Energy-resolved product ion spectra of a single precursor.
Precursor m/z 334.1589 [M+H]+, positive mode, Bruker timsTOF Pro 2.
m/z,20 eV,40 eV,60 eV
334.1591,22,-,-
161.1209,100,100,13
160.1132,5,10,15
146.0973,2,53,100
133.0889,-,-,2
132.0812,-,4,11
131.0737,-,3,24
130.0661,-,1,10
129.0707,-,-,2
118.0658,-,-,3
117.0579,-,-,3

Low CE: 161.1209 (C11H15N+) most intense. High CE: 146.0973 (C10H12N+) most intense.
Q: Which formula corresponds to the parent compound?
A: C17H23N3O2S
Q: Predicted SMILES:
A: CCc1cccc2c1N(S(=O)(=O)c1cn(C(C)C)cn1)CCC2
